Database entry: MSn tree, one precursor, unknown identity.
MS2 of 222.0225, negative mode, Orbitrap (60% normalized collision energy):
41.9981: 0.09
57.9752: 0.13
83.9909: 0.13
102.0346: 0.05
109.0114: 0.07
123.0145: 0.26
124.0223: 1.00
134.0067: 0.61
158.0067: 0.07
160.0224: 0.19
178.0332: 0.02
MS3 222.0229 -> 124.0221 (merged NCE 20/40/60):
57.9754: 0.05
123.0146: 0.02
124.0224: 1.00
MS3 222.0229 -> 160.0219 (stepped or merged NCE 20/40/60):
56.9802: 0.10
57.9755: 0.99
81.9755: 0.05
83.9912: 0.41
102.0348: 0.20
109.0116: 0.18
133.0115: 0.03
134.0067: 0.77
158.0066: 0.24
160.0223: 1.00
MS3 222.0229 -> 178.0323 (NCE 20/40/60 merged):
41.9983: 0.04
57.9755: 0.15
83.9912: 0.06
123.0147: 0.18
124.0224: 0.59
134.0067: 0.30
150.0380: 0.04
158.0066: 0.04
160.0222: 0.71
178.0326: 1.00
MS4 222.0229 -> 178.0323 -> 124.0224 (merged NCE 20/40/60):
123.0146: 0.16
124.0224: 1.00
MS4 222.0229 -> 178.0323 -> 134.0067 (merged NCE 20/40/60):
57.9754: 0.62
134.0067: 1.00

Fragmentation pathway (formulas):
C10H8NO3S- -(C4H2O3)-> C6H6NS-
C10H8NO3S- -(CH2O3)-> C9H6NS-
C10H8NO3S- -(CO2)-> C9H8NOS- -(C3H2O)-> C6H6NS-
C10H8NO3S- -(CO2)-> C9H8NOS- -(C2H4O)-> C7H4NS-
adduct	[M-H]-
formula	C10H9NO3S
smiles	O=C(O)CC1Sc2ccccc2NC1=O
